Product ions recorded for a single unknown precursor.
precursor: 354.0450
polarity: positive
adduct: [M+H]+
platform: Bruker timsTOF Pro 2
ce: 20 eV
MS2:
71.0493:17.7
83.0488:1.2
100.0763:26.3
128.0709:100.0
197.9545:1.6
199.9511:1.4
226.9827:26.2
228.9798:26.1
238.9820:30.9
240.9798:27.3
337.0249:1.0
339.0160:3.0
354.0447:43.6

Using [M+H]+, the arithmetic 354.0450 - 1.0073 gives 353.0377 Da for M.
Allowing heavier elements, C14H16BrN3O3 fits at +0.6 ppm (RDBE 8).
Assigned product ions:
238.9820 C9H8BrN2O+, loss of C5H9NO2
226.9827 C8H8BrN2O+, loss of C6H9NO2
100.0763 C5H10NO+, loss of C9H7BrN2O2
71.0493 C4H7O+, loss of C10H10BrN3O2
Cleavage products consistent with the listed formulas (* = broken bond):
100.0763 *C1OCCC1CN
71.0493 *C1CCOC1*
Best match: COc1ccc(Br)cc1-c1noc(C2OCCC2CN)n1 [C14H16BrN3O3]
